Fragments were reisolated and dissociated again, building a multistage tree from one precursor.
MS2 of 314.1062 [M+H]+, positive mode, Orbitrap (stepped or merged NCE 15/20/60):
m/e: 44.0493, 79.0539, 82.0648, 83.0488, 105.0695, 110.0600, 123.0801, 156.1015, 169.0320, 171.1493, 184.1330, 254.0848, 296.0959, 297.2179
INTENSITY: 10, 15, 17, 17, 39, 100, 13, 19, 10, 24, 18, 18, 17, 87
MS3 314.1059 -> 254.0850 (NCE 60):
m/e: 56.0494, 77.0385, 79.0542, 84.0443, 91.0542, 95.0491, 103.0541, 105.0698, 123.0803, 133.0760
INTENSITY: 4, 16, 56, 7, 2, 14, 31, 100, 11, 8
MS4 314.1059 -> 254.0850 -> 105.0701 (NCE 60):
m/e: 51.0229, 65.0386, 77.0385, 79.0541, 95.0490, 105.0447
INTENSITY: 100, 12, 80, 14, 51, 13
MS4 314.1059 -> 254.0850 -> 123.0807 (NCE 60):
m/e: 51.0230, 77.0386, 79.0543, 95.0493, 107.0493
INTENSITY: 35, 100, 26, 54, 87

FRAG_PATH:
C14H20NO5S+ -(C2H4O2)-> C12H16NO3S+ -(C4H7NO3S)-> C8H9+
Question: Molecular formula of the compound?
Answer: C14H19NO5S
Question: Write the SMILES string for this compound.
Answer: Cc1ccc(S(=O)(=O)N2CCOC(CC(=O)O)C2)cc1C
